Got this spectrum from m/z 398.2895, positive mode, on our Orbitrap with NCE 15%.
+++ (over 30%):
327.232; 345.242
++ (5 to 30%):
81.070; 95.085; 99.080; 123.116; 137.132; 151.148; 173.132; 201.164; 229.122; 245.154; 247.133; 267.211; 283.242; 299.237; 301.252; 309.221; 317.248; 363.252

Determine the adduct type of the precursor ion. [M+NH4]+. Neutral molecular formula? C22H36O5. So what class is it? Fatty acids and conjugates. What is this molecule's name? Limaprost. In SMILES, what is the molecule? CCCCC(C)CC(O)C=CC1C(O)CC(=O)C1CCCCC=CC(=O)O.
